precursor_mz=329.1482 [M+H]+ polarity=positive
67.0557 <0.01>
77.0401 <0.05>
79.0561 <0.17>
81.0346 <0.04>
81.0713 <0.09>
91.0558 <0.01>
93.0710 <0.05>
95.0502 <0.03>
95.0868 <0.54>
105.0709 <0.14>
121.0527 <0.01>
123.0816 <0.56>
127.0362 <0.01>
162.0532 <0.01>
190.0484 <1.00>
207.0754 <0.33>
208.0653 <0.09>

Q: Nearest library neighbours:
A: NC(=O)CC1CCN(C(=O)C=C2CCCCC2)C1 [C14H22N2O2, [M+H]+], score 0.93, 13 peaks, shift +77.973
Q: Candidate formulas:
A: C16H19F3N2O2 (+3.2 ppm), C13H26ClFN2O2S (+6.6 ppm), C13H28O5S2 (+9.5 ppm); 49 CHNOPSFCl formulas within 10 ppm
Q: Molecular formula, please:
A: C16H19F3N2O2
Q: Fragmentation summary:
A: 208.0653 C10H9FN2O2+; 207.0754 C8H10F3N2O+; 190.0484 C8H7F3NO+; 95.0868 C7H11+; 81.0713 C6H9+
Q: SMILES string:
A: O=C(NCc1cccc(OCC(F)(F)F)n1)C1CC12CCCC2
Q: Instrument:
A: Bruker timsTOF Pro 2
Q: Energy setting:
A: 40 eV
Q: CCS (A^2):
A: 172.6
